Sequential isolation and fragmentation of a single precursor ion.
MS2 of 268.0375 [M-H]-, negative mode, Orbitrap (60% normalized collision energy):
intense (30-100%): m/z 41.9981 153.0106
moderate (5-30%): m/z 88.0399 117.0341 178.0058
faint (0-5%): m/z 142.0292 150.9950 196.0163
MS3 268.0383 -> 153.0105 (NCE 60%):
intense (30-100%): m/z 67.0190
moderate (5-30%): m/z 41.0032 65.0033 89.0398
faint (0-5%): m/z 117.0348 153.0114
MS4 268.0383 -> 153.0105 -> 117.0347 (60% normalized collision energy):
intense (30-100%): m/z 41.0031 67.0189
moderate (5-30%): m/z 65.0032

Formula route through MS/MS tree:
C12H11ClNO4- -(C4H5NO3)-> C8H6ClO- -(ClH)-> C8H5O-
- Formula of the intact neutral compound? C12H12ClNO4
- Any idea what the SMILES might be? O=C(O)CCNC(=O)C1Cc2cc(Cl)ccc2O1
